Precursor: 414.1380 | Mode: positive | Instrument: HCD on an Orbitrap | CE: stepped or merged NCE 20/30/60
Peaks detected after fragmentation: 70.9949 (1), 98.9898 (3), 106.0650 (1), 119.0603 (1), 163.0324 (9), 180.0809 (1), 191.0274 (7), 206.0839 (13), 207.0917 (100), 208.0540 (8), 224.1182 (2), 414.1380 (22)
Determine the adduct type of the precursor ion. [M+H]+
Molecule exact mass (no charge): 413.1310
Major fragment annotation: 208.0540 C9H10N3OS+, 207.0917 C14H11N2+, 206.0839 C14H10N2+, 191.0274 C9H7N2OS+, 163.0324 C8H7N2S+
Write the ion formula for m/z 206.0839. C14H10N2+
What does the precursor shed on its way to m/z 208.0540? C14H10N2
From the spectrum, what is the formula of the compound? C23H19N5OS
Predicted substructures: amide, benzene ring, imidazole, thiazole
Canonical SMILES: O=C(Cc1csc(-n2cccc2)n1)NC(c1ccccc1)c1nc2ccccc2[nH]1
Name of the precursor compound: N-[1H-benzimidazol-2-yl(phenyl)methyl]-2-[2-(1H-pyrrol-1-yl)-1,3-thiazol-4-yl]acetamide
